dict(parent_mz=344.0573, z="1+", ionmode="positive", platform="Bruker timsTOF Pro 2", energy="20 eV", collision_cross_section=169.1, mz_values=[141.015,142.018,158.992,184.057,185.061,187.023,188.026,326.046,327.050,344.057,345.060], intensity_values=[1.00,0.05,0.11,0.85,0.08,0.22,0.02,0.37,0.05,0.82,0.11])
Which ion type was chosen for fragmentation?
[M+H]+
How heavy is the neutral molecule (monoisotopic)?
343.0490
Which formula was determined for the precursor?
C15H13F3NO3S+
Annotate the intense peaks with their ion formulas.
326.046 C15H11F3NO2S+, 184.057 C9H8F2NO+
m/z 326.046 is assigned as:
C15H11F3NO2S+
Which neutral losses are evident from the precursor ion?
H2O (water) to 326.046
Which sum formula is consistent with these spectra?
C15H12F3NO3S
double_bond_equivalents:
9
Groups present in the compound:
amide; benzene ring; aryl fluoride
Top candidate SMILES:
c1cc(F)c(C(=O)NCCS(=O)(=O)c2ccccc2F)cc1F
